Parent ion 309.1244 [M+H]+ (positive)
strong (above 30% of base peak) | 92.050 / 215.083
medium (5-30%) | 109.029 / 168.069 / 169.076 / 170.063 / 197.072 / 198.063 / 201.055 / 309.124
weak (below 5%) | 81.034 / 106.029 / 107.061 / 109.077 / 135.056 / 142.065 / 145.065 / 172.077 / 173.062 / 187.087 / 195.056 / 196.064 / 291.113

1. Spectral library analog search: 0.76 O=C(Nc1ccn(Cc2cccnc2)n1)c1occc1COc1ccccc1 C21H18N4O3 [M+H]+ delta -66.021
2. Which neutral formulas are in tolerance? C18H16N2O3 (+3.3 ppm), C10H20F4N2O2S (-3.4 ppm), C10H17F5N2O3 (+3.9 ppm), C10H21ClN6OS (-4.8 ppm), C9H19F3N2O6 (-7.8 ppm); 44 CHNOPSFCl formulas within 10 ppm
3. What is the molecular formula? C18H16N2O3
4. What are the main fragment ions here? 291.113 C18H15N2O2+; 215.083 C12H11N2O2+; 201.055 C12H9O3+; 197.072 C12H9N2O+; 169.076 C11H9N2+; 168.069 C11H8N2+; 109.029 C6H5O2+; 92.050 C6H6N+
5. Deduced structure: O=C(NCc1ccccn1)c1occc1COc1ccccc1
6. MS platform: Bruker timsTOF Pro 2
7. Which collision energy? stepped 20/40/60 eV
8. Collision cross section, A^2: 171.3
